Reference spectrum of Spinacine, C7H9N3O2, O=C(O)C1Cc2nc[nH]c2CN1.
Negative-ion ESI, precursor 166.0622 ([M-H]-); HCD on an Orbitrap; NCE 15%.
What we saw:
80.0375:29[C4H4N2-] 107.0484:80[C5H5N3-] 122.0719:999[C6H8N3-] 166.0619:40[C7H8N3O2-]
